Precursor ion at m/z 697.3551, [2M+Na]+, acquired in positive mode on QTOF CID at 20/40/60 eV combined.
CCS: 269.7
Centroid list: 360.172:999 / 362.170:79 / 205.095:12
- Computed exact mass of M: 337.1824
- Elemental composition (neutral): C17H27N3O2S
- Moieties: amide; urea; thiophene
- What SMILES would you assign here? CC(C)(CNC(=O)NCCC(=O)NC1CCCC1)c1cccs1
